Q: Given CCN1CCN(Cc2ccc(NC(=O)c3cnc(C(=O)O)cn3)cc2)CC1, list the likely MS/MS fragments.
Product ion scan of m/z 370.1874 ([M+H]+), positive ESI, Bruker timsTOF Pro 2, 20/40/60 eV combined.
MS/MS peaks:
# Abundant (over 30%)
212.083 [C12H10N3O+] 256.073 [C13H10N3O3+]
# Less abundant (5 to 30%)
79.030 [C4H3N2+] 106.066 [C7H8N+] 107.025 [C5H3N2O+] 107.050 115.124 [C6H15N2+] 184.088 [C11H10N3+] 370.188 [C19H24N5O3+]
# Low abundance (up to 5%)
123.020 [C5H3N2O2+] 132.045 [C8H6NO+] 157.077 [C10H9N2+]
